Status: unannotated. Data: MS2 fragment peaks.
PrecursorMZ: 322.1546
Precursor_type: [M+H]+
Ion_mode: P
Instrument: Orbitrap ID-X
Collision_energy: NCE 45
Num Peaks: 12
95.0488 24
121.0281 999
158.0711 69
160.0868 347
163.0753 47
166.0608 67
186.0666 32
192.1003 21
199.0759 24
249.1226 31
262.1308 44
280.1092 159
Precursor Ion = C19H20N3O2+
Fragments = 186.0666 C10H8N3O+, 163.0753 C10H11O2+, 160.0868 C9H10N3+, 158.0711 C9H8N3+, 121.0281 C7H5O2+
Formula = C19H19N3O2
Smiles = CC(C)Oc1ccc(C(=O)Nc2cccc(-c3ccn[nH]3)c2)cc1
